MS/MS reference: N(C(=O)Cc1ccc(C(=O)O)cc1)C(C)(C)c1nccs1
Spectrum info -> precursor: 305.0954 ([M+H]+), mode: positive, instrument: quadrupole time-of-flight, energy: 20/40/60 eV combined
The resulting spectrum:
- Intense (> 30 %): 126.0377
- Moderate (5–30 %): 128.0335, 98.0061
- Faint (≤ 5 %): 86.0058, 305.0965, 135.0444, 107.0496, 180.0663
Ion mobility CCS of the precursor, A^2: 172.4
